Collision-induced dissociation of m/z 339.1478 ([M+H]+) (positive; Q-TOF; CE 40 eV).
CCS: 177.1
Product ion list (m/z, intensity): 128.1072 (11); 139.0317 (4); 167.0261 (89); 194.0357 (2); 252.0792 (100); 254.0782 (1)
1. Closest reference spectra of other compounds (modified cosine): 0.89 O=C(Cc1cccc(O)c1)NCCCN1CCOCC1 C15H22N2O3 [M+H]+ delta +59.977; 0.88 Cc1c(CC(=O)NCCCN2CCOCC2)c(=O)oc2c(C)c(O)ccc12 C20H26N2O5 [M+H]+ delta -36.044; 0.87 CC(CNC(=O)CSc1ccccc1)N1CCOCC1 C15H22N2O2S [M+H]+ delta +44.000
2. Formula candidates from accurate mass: C17H23ClN2O3 (+2.4 ppm), C11H24ClN6O2P (+5.4 ppm), C16H20F2N4S (+8.4 ppm), C18H26O2S2 (+9.2 ppm); 54 CHNOPSFCl formulas within 10 ppm
3. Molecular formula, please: C17H23ClN2O3
4. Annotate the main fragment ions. 252.0792 C13H15ClNO2+, 167.0261 C9H8ClO+, 128.1072 C7H14NO+
5. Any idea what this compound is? 2-(5-chloro-2,3-dihydro-1-benzofuran-7-yl)-N-[1-(morpholin-4-yl)propan-2-yl]acetamide
6. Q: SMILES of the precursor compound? CC(CN1CCOCC1)NC(=O)Cc1cc(Cl)cc2c1OCC2
